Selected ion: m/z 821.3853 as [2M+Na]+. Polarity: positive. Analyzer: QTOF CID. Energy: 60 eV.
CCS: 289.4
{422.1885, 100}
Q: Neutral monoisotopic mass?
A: 399.1980
Q: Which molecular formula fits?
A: C22H29N3O2S
Q: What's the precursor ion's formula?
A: C44H58N6NaO4S2+
